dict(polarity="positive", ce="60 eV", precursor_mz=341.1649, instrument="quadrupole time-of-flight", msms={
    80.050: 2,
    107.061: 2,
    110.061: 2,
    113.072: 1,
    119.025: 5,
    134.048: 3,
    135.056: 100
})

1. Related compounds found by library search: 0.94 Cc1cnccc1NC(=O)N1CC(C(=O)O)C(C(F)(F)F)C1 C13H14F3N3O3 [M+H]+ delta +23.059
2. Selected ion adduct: [M+H]+
3. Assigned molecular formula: C15H24N4O3S
4. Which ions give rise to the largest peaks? 135.056 C7H7N2O+; 134.048 C7H6N2O+; 119.025 C6H3N2O+
5. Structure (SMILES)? CCS(=O)(=O)N(C)C1CCN(C(=O)Nc2ccnc(C)c2)CC1
